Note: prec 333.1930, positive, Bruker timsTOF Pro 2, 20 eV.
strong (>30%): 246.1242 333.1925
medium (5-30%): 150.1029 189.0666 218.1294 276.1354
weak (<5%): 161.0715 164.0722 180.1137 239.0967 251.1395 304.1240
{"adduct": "[M+H]+", "neutral_mass": "332.1848", "precursor_ion": "C17H25N4O3+", "fragments": "276.1354 C14H18N3O3+; 251.1395 C13H19N2O3+; 246.1242 C13H16N3O2+; 218.1294 C12H16N3O+; 189.0666 C10H9N2O2+; 161.0715 C9H9N2O+; 150.1029 C8H12N3+", "formula": "C17H24N4O3", "rdbe": "8", "groups": "amide; lactam; imidazole", "smiles": "Cn1ccnc1C1C(C(=O)N2CCCCO2)CCC(=O)N1C1CC1"}
